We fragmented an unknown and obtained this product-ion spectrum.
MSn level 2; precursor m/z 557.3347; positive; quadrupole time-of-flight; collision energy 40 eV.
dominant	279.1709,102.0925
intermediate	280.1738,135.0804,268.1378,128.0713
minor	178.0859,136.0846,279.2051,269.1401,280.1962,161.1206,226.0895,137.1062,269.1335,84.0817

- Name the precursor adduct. [2M+H]+
- Write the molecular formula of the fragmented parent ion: C30H45N4O6+
- m/z 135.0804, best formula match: C9H11O+
- Which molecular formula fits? C15H22N2O3
- Substructures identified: methoxy, urea, benzene ring, morpholine
- Structural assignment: COc1cc(C)cc(CNC(=O)N2CCOCC2C)c1
